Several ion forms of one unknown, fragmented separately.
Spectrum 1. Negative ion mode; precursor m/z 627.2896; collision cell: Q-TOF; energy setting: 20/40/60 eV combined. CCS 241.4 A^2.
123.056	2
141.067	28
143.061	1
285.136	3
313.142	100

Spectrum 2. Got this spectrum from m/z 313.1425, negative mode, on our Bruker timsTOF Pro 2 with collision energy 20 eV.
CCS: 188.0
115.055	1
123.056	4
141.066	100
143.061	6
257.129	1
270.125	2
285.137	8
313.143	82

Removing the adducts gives 314.1484 from 627.2896 as [2M-H]-; 314.1498 from 313.1425 as [M-H]-.
Q: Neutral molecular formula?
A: C15H18N6O2
Q: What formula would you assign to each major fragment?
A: from the [2M-H]- precursor, 313.142 C15H17N6O2-, 141.067 C6H9N2O2-
Q: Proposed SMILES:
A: CC(NC(=O)C1CCCC(=O)N1)c1ccc(-c2nn[nH]n2)cc1
